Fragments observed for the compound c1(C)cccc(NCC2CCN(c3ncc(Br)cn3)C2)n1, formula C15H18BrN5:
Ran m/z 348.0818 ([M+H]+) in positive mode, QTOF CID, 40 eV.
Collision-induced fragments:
tall (> 30 %): 121.077 [C7H9N2+] 185.967 [C5H5BrN3+] 240.014 [C9H11BrN3+] 211.983 [C7H7BrN3+]
medium (5–30 %): 92.050 [C6H6N+] 348.082 [C15H19BrN5+] 163.123 [C10H15N2+] 183.951 [C5H3BrN3+] 175.123 [C11H15N2+] 237.998 [C9H9BrN3+] 173.967 [C4H5BrN3+] 109.077 [C6H9N2+]
CCS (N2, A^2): 169.9
